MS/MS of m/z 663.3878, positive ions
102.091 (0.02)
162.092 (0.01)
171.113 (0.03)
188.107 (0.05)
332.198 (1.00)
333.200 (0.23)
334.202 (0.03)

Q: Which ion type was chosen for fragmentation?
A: [2M+H]+
Q: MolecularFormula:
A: C18H25N3O3
Q: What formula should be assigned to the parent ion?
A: C36H51N6O6+
Q: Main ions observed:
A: 332.198 C18H26N3O3+; 188.107 C12H14NO+; 171.113 C8H15N2O2+
Q: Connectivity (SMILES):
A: CC(NC(=O)N1CCOCC1C)c1ccc(NC(=O)C2CC2)cc1
Q: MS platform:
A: Bruker timsTOF Pro 2
Q: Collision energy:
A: 20 eV
Q: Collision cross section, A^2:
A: 253.2
